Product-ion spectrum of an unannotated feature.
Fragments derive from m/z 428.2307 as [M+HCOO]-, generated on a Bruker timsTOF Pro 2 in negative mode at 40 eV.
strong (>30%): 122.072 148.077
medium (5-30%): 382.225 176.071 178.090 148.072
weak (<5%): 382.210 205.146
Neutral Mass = 383.2321
Neutral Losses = CH2O2 (formic acid from the adduct) to 382.225
Formula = C21H29N5O2
Rdbe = 10
Smiles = CCOc1cccc(CNC(=O)N2CCCCC2c2nnc3n2CCCC3)c1
